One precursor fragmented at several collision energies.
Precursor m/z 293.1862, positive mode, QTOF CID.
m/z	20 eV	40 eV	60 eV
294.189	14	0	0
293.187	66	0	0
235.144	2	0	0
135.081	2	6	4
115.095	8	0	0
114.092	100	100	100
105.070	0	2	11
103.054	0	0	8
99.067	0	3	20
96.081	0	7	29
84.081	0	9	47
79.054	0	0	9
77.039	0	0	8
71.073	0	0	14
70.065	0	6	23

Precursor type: [M+H]+. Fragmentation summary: 114.092 C6H12NO+; 105.070 C8H9+; 99.067 C5H9NO+; 96.081 C6H10N+; 84.081 C5H10N+; 71.073 C4H9N+; 70.065 C4H8N+. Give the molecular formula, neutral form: C16H24N2O3. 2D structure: COc1ccc(CCNC(=O)CN2CCOC(C)C2)cc1.
